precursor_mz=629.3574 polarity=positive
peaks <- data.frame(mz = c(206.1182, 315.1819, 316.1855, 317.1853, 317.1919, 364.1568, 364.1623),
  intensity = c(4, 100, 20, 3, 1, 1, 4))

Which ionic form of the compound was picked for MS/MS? [2M+H]+. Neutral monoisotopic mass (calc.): 314.1743. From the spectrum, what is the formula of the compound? C17H22N4O2. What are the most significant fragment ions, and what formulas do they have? 315.1819 C17H23N4O2+, 206.1182 C12H16NO2+. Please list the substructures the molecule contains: amide, phenol, benzene ring. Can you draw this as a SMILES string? CC(C)c1ccc(O)c(C(=O)NCCn2cnnc2C2CC2)c1. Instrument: Bruker timsTOF Pro 2. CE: 20 eV. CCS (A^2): 247.2.
